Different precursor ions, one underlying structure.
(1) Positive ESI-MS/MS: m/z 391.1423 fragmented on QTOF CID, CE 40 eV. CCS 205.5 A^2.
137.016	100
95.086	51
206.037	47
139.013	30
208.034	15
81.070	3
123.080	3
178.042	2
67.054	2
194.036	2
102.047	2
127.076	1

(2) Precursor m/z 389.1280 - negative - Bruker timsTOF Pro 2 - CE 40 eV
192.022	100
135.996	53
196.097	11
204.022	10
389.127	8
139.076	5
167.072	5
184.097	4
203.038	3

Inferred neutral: 390.1350 from 391.1423 as [M+H]+; 390.1353 from 389.1280 as [M-H]-
FORMULA	C20H23ClN2O4
FRAGMENTS	from the [M-H]- precursor, 204.022 C11H7ClNO-, 196.097 C10H14NO3-, 192.022 C10H7ClNO-, 167.072 C9H11O3-, 139.076 C8H11O2-
SMILES	Cc1nc(CNC(=O)CC2CCC(C(=O)O)CC2)oc1-c1ccc(Cl)cc1
